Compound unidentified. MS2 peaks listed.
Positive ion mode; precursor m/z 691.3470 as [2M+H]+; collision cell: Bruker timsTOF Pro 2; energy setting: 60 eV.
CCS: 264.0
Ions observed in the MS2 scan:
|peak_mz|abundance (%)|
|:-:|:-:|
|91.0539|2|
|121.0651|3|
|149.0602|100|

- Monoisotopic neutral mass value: 345.1689
- PRECURSOR_FORMULA: C36H47N6O8+
- Annotate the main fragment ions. 149.0602 C9H9O2+, 121.0651 C8H9O+
- Write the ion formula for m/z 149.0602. C9H9O2+
- Formula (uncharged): C18H23N3O4
- Double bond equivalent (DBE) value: 9
- Which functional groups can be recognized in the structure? amide; methoxy; benzene ring; morpholine
- Structure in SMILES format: COc1cc(C(=O)N2CCOCC2c2noc(C(C)C)n2)ccc1C
